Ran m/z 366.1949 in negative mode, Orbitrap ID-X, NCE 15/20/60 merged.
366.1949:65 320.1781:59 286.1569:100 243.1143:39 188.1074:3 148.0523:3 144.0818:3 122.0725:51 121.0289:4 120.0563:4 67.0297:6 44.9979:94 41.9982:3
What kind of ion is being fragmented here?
[M-H]-
Which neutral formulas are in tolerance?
C17H34FNO2S2 (+1.8 ppm), C12H30ClN9S (-3.2 ppm), C20H25N5O2 (+3.7 ppm), C15H31FN3O4P (-3.9 ppm); 17 CHNOPSFCl formulas within 5 ppm
Formula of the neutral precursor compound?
C20H25N5O2
Top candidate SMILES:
O=C(NCc1ccc(C(=O)N2CCCCC2)cc1)N1CCn2cncc2C1
